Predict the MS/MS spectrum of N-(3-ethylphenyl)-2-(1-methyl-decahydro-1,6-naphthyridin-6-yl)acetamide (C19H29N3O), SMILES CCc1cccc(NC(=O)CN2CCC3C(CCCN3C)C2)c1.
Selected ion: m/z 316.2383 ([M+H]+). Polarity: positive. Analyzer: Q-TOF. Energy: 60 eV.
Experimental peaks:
67.0544; 13 "C5H7+" | 70.0655; 34 "C4H8N+" | 77.0388; 14 "C6H5+" | 79.0545; 13 "C6H7+" | 82.0652; 18 "C5H8N+" | 84.0811; 64 "C5H10N+" | 91.0543; 12 "C7H7+" | 93.0702; 11 "C7H9+" | 94.0654; 30 "C6H8N+" | 95.0730; 15 "C6H9N+" | 95.0858; 14 "C7H11+" | 96.0809; 18 "C6H10N+" | 106.0656; 12 "C7H8N+" | 108.0808; 20 "C7H10N+" | 110.0968; 74 "C7H12N+" | 119.0733; 11 "C8H9N+" | 122.0963; 12 "C8H12N+" | 124.1124; 43 "C8H14N+" | 134.0968; 100 "C9H12N+" | 136.1120; 13 "C9H14N+"
CCS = 191.2
